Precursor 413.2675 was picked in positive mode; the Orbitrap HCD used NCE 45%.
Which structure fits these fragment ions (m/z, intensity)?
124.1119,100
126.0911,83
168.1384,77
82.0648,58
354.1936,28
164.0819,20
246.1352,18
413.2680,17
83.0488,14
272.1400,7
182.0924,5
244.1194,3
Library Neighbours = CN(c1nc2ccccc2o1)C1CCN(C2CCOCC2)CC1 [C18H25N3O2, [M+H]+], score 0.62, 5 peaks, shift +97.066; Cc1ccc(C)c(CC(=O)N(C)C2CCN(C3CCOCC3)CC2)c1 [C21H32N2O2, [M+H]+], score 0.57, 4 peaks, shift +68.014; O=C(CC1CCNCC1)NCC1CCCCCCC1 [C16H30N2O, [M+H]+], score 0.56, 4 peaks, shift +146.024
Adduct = [M+H]+
Formula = C22H32N6O2
Fragments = 354.1936 C19H24N5O2+; 168.1384 C10H18NO+; 126.0911 C7H12NO+; 124.1119 C8H14N+; 82.0648 C5H8N+
Rdbe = 10
Smiles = CC(C)N1CCC(CC(=O)N2CCc3c(c(-c4nc(C5CC5)no4)nn3C)C2)CC1
